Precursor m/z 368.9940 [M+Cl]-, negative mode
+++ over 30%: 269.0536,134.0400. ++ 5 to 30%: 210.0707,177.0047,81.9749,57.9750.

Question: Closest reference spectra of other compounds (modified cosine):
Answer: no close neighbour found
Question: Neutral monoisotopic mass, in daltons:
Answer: 334.0246
Question: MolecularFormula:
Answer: C15H11FN2O2S2
Question: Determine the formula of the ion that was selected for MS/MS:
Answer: C15H11ClFN2O2S2-
Question: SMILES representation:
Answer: c1cc(-c2cnsc2-c2ccc(S(N)(=O)=O)cc2)ccc1F
Question: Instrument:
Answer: Orbitrap ID-X
Question: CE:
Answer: 60% (normalized)
